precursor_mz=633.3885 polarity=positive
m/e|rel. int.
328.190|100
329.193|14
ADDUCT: [2M+Na]+
NEUTRAL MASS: 305.1991
FORMULA: C18H27NO3
PRECURSOR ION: C36H54N2NaO6+
INSTRUMENT: Bruker timsTOF Pro 2
COLLISION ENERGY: 20 eV
CCS: 263.6
